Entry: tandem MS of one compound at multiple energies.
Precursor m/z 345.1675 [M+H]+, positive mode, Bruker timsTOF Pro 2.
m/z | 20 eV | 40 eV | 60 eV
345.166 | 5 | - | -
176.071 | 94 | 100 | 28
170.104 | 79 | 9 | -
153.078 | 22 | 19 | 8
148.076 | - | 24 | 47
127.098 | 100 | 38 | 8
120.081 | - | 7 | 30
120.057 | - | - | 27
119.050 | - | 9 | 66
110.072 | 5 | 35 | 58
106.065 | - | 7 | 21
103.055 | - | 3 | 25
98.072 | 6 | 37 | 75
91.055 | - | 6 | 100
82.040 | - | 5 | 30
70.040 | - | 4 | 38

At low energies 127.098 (C5H11N4+) dominates the spectrum; 91.055 (C7H7+) does so at high energies.
Question: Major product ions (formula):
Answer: 176.071 C10H10NO2+, 170.104 C6H12N5O+, 153.078 C6H9N4O+, 148.076 C9H10NO+, 127.098 C5H11N4+, 120.081 C8H10N+, 119.050 C8H7O+, 110.072 C5H8N3+
Question: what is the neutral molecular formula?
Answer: C16H20N6O3
Question: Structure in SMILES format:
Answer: CCn1cnnc1CNC(=O)NC(C)c1ccc2c(c1)NC(=O)CO2
